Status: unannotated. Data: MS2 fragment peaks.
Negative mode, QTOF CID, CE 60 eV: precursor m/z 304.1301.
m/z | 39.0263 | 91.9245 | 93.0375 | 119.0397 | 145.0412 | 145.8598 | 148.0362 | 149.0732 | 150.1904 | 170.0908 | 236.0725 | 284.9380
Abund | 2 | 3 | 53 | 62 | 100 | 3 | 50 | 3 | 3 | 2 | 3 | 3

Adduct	[M-H]-
Formula	C15H19N3O4
Smiles	CC(C)(C)NC(=O)CNC(=O)c1ccc2c(c1)NC(=O)CO2
